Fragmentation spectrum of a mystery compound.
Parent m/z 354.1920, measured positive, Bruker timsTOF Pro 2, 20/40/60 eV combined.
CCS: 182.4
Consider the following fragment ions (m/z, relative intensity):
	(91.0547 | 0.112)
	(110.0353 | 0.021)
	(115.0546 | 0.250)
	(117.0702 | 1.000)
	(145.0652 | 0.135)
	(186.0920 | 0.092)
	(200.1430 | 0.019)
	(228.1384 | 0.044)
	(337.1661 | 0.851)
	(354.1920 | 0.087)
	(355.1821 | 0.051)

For [M+H]+ the neutral molecule weighs 354.1920 - 1.0073 = 353.1847.
A 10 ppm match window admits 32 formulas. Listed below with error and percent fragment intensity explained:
C14H24ClN9 +1.1 ppm, 98%
C19H23N5O2 -1.3 ppm, 98%
C16H24FN5O3 -4.5 ppm, 98%
C17H28N3O3P -6.0 ppm, 98%
C19H28FNO2S +6.4 ppm, 97%
The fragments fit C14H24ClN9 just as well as C19H23N5O2, but the true formula is C19H23N5O2 (-1.3 ppm, RDBE 11).
The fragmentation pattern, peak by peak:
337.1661 C19H21N4O2+, loss of ammonia (H3N)
228.1384 C15H18NO+, loss of C4H6N4O
186.0920 C12H12NO+, loss of C7H12N4O
145.0652 C10H9O+, loss of C9H15N5O
117.0702 C9H9+, loss of C10H15N5O2
115.0546 C9H7+, loss of C10H17N5O2
91.0547 C7H7+, loss of C12H17N5O2
Candidate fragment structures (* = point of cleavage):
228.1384 *C1CCN(C(=O)C2(c3ccccc3)CC2)CC1
145.0652 *C(=O)C1(c2ccccc2)CC1
117.0702 *C1(c2ccccc2)CC1
115.0546 *C1(c2ccccc2)CC1
Identity: 5-amino-1-[1-(1-phenylcyclopropanecarbonyl)piperidin-4-yl]-1H-imidazole-4-carboxamide, C19H23N5O2, structure NC(=O)c1ncn(C2CCN(C(=O)C3(c4ccccc4)CC3)CC2)c1N.
